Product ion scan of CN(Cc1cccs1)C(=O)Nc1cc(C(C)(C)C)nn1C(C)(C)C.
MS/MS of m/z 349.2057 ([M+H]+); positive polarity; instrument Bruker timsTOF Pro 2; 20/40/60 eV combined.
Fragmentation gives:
> 30 %	97.012 [C5H5S+],293.144 [C14H21N4OS+]
5–30 %	152.119,236.123
≤ 5 %	166.098 [C8H12N3O+],262.102 [C13H16N3OS+],349.207 [C18H29N4OS+]
Collision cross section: 186.4
